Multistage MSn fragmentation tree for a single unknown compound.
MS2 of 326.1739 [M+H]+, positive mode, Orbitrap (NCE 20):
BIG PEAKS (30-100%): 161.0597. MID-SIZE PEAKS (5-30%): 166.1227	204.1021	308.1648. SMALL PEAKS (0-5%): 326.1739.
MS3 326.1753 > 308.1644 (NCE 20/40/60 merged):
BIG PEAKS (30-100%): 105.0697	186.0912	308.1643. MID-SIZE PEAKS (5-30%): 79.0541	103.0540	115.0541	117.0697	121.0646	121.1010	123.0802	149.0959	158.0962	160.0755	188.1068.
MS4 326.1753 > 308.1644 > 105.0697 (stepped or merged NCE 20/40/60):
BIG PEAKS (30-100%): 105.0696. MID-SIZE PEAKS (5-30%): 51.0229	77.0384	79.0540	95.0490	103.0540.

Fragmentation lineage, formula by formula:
C20H24NO3+ -(H2O)-> C20H22NO2+ -(C12H13NO2)-> C8H9+
Chemical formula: C20H23NO3. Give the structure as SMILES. Cc1cccc(C)c1OCCNC(=O)CCC(=O)c1ccccc1. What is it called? N-[2-(2,6-dimethylphenoxy)ethyl]-4-oxo-4-phenylbutanamide.
